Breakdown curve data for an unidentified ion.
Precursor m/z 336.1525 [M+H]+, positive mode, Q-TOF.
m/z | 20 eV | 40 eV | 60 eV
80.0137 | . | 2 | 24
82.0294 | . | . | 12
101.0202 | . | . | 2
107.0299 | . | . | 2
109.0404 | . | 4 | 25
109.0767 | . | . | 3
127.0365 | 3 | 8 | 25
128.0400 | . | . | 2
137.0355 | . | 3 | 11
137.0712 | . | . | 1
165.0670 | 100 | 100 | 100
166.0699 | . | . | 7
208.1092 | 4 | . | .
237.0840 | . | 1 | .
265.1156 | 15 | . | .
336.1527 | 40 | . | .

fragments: 165.0670 C8H9N2O2+; 137.0355 C6H5N2O2+; 127.0365 C7H5F2+
formula: C17H19F2N3O2
smiles: CCN(Cc1c(F)cccc1F)C(=O)c1nn2c(c1C)OCCC2
